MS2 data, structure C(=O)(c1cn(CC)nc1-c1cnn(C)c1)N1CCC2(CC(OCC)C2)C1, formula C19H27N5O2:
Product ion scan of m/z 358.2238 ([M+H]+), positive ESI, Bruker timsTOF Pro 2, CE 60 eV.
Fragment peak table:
175.062; 1000
148.051; 421
203.094; 246
120.056; 181
134.036; 151
160.039; 90
132.057; 56
119.061; 50
